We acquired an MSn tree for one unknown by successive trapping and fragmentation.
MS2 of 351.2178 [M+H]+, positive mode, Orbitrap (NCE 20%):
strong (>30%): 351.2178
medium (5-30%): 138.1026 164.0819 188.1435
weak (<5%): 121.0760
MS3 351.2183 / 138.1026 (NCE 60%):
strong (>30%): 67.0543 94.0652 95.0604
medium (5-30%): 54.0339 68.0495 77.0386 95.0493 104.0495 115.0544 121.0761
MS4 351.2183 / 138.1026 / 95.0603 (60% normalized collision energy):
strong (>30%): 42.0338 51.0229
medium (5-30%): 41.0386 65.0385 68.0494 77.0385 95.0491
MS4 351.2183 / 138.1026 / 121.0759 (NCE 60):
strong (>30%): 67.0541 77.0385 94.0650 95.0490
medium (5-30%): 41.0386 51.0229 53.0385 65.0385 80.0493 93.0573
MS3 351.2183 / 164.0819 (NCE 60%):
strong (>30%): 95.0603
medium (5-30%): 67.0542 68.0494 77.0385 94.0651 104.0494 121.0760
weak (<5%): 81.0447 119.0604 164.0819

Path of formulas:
C21H27N4O+, minus C14H15NO gives C7H12N3+, minus C2H5N gives C5H7N2+
C21H27N4O+, minus C14H15NO gives C7H12N3+, minus H3N gives C7H9N2+
C21H27N4O+, minus C13H17N gives C8H10N3O+
Q: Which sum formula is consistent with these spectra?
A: C21H26N4O
Q: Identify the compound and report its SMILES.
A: O=C(NC1CCc2nc[nH]c2C1)NC1C2CCC1Cc1ccccc1C2
